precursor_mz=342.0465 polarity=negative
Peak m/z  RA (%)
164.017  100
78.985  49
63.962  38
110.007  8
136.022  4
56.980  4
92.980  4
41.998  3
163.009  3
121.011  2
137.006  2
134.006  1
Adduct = [M-H]-
Formula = C14H17NO5S2
Fragments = 164.017 C8H6NOS-; 110.007 C5H4NS-; 92.980 C5HS-; 78.985 CH3O2S-; 63.962 O2S-
Smiles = CS(=O)(=O)c1ccc(CNC(=O)C2(C(=O)O)CC=CCC2)s1
Instrument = Orbitrap ID-X
Collision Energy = 60% (normalized)
